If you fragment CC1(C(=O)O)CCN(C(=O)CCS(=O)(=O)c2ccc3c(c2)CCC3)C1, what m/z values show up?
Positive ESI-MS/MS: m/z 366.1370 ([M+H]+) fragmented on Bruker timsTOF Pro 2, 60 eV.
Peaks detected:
84.081:1000 = C5H10N+; 165.037:909 = C9H9OS+; 116.062:695 = C9H8+; 115.054:250 = C9H7+; 137.042:246 = C8H9S+; 112.076:227 = C6H10NO+; 130.087:168 = C6H12NO2+; 103.055:112 = C8H7+; 147.026:103 = C9H7S+; 93.070:87; 138.092:77 = C8H12NO+; 82.065:74 = C5H8N+; 91.054:64 = C7H7+; 104.061:57 = C8H8+; 97.010:47 = C5H5S+; 121.065:45 = C8H9O+; 167.033:41; 132.057:35; 135.027:25 = C8H7S+; 77.039:21 = C6H5+
